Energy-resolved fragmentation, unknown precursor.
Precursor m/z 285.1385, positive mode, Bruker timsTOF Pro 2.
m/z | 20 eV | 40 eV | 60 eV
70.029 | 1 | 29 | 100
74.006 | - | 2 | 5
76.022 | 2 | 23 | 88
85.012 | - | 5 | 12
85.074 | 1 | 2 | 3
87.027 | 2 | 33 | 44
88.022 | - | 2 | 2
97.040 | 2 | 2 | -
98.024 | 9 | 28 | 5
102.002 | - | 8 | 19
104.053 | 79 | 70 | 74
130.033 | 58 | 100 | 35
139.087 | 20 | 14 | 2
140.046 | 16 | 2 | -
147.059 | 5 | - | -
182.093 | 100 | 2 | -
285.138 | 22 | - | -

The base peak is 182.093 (C8H12N3O2+) when the collision energy is low and 70.029 (C3H4NO+) when it is high.
In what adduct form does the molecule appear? [M+H]+. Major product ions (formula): 182.093 C8H12N3O2+; 140.046 C5H6N3O2+; 139.087 C7H11N2O+; 130.033 C5H8NOS+; 104.053 C4H10NS+; 102.002 C3H4NOS+; 87.027 C4H7S+; 85.012 C4H5S+. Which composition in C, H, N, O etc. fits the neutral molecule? C12H20N4O2S. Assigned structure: CC(C)c1noc(CCNC(=O)N2CCSCC2)n1.
